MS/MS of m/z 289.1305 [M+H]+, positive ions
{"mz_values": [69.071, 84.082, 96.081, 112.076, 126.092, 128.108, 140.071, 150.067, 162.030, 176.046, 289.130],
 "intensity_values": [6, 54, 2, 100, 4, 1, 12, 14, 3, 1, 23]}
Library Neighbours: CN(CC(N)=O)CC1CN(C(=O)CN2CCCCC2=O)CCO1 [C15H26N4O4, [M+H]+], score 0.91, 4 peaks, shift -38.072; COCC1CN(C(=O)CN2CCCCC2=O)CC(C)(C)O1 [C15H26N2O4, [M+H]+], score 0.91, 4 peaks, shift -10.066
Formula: C14H16N4O3
Fragments: 150.067 C7H8N3O+; 112.076 C6H10NO+; 84.082 C5H10N+
Diagnostic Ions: 84.082 = tetrahydropyridinium (piperidine type)
Smiles: COc1ncccc1-c1noc(C2(C)CCCNC2=O)n1
Name: 3-[3-(2-methoxypyridin-3-yl)-1,2,4-oxadiazol-5-yl]-3-methylpiperidin-2-one
Instrument: Bruker timsTOF Pro 2
Collision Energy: 20 eV
Ccs: 163.5
